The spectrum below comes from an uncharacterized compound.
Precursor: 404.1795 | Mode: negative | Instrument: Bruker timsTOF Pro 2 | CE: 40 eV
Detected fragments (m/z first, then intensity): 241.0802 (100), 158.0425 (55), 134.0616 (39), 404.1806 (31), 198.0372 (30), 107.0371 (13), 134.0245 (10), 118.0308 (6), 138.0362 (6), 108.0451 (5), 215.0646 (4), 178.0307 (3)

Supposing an [M-H]- ion, M works out to 404.1795 + 1.0073 = 405.1868 Da.
102 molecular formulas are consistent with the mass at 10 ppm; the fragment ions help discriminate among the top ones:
C21H25F2N3O3 +0.9 ppm, 100%
C16H23N9O4 -1.3 ppm, 100%
C18H26F3N3O4 -1.9 ppm, 100%
C17H24FN9S +2.1 ppm, 100%
Coverage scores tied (C21H25F2N3O3, C16H23N9O4); formula set to C21H25F2N3O3 (+0.9 ppm, RDBE 10).
Product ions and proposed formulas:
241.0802 C11H11F2N2O2-, loss of C10H13NO
215.0646 C9H9F2N2O2-, loss of C12H15NO
198.0372 C9H6F2NO2-, loss of C12H18N2O
158.0425 C7H6F2NO-, loss of C14H18N2O2
138.0362 C7H5FNO-, loss of C14H19FN2O2
134.0616 C8H8NO-, loss of C13H16F2N2O2
134.0245 C7H4NO2-, loss of C14H20F2N2O
108.0451 C6H6NO-, loss of C15H18F2N2O2
107.0371 C6H5NO-, loss of C15H19F2N2O2
The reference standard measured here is N-[4-(difluoromethoxy)phenyl]-2-[4-(2-ethoxyphenyl)piperazin-1-yl]acetamide, C21H25F2N3O3, CCOc1ccccc1N1CCN(CC(=O)Nc2ccc(OC(F)F)cc2)CC1.
